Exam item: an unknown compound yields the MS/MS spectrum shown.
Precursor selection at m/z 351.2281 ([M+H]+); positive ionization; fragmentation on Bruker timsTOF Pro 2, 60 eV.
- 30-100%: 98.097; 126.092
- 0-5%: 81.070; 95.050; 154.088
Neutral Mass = 350.2206
Precursor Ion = C19H31N2O4+
Fragments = 154.088 C8H12NO2+; 126.092 C7H12NO+; 98.097 C6H12N+; 81.070 C6H9+
Formula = C19H30N2O4
Rdbe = 6
Groups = carboxylic acid, amide, lactam, pyrrolidine
Smiles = N1(C(=O)CN2CCCCCC2=O)CC(C2CCCCC2)CC1C(=O)O
